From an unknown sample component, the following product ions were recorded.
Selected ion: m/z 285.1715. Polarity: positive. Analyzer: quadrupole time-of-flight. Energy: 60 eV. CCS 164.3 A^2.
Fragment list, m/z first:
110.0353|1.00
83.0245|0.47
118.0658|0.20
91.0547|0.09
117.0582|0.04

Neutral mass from [M+H]+: 285.1715 - 1.0073 = 284.1642 Da.
Mass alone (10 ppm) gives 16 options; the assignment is C16H20N4O, error +1.8 ppm, RDBE 9.
Explained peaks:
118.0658 C8H8N+, loss of C8H13N3O
117.0582 C8H7N+, loss of C8H14N3O
110.0353 C4H4N3O+, loss of C12H17N
91.0547 C7H7+, loss of C9H14N4O; benzyl/tropylium
It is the C16H20N4O compound drawn as C(C)(C)(C)C1CN(C(=O)c2cnn(C)n2)c2ccccc21.
